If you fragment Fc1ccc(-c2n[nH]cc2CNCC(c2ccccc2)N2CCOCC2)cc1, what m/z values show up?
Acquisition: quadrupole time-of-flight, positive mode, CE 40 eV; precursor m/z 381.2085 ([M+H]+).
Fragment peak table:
265.115 / 10,
190.123 / 13 [C12H16NO+],
187.067 / 11 [C11H8FN2+],
175.067 / 100 [C10H8FN2+],
158.040 / 6 [C10H5FN+],
148.056 / 13,
132.081 / 3 [C9H10N+],
120.081 / 16 [C8H10N+],
105.071 / 3,
88.076 / 2 [C4H10NO+]
